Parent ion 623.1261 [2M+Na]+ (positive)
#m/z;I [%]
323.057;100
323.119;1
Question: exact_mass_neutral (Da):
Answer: 300.0677
Question: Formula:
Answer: C13H14ClFN2O3
Question: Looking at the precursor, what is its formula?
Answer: C26H28Cl2F2N4NaO6+
Question: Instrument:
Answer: Bruker timsTOF Pro 2
Question: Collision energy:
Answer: 40 eV
Question: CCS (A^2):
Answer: 241.4
